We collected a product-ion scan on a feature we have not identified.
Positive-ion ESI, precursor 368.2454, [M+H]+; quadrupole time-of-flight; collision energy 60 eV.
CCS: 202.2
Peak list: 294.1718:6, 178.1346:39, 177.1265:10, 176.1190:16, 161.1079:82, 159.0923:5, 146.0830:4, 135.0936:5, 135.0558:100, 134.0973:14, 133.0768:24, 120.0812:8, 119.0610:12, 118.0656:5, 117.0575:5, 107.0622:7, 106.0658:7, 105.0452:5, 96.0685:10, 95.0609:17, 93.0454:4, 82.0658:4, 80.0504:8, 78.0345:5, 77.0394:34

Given [M+H]+, one obtains M = 368.2454 - 1.0073 = 367.2381 Da.
Exam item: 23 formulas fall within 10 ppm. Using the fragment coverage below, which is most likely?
C18H30FN5O2 -0.6 ppm, 98%
C19H34N3O2P -2.0 ppm, 98%
C21H29N5O +2.5 ppm, 96%
C20H34ClN3O -2.5 ppm, 96%
C18H33N5OS -6.7 ppm, 95%
Fragment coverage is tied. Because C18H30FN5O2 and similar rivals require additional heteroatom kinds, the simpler C21H29N5O is chosen (+2.5 ppm; RDBE 10).
Working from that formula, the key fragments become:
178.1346 C10H16N3+, loss of C11H14N2O
176.1190 C10H14N3+, loss of C11H16N2O
161.1079 C10H13N2+, loss of C11H17N3O
135.0558 C7H7N2O+, loss of C14H23N3
134.0973 C9H12N+, loss of C12H18N4O
133.0768 C8H9N2+, loss of C13H21N3O
119.0610 C7H7N2+, loss of C14H23N3O
95.0609 C5H7N2+, loss of C16H23N3O
80.0504 C5H6N+, loss of C16H24N4O
We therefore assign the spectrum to n1c(C(=O)Nc2ccc(N3CCCCC3)cn2)cc(C2CC2)n1C(C)(C)C, a compound of formula C21H29N5O.
